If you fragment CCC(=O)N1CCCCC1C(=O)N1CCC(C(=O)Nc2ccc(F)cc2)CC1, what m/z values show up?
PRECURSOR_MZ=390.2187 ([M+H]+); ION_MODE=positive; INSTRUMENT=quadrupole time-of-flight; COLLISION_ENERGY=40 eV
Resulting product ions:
84.0821 / 4 C5H10N+ | 94.0643 / 4 C6H8N+ | 112.0761 / 20 C6H10NO+ |
140.1089 / 3 C8H14NO+ | 168.1021 / 100 C9H14NO2+ | 223.1245 / 36 C12H16FN2O+
Collision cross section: 284.9
